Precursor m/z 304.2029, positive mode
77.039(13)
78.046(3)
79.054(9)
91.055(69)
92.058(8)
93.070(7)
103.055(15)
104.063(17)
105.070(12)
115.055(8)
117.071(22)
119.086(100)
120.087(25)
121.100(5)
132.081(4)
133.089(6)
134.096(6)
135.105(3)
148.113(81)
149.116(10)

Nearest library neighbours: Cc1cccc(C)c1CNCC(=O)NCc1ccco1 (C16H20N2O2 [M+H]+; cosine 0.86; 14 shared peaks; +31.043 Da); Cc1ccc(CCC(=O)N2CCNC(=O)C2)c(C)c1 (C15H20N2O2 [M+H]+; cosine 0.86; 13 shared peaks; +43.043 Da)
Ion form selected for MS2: [M+H]+
What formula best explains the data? C17H25N3O2
Annotated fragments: 148.113 C10H14N+; 119.086 C9H11+; 117.071 C9H9+
Propose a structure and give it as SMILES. Cc1cc(C)c(NCC(=O)N(C)CC(=O)NC2CC2)c(C)c1
MS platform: Bruker timsTOF Pro 2
CE: 60 eV
CCS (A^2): 174.2
